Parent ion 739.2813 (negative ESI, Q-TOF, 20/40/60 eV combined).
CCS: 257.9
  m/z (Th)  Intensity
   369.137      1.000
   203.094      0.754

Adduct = [2M-H]-
Formula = C19H19FN4O3
Rdbe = 12
Smiles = Cc1cc(C)n2nc(C)c(C(=O)NCC(C(=O)O)c3ccc(F)cc3)c2n1
